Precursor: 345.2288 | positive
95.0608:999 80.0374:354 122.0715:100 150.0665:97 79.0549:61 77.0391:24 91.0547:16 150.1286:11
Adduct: [M+H]+. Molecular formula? C19H28N4O2. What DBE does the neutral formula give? 8. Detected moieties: amide; morpholine. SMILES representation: CN(C)c1cnc(C(=O)N2CC(C)(C)OC3(CC4CCC3C4)C2)cn1. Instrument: Bruker timsTOF Pro 2. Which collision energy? 60 eV. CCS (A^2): 185.9.
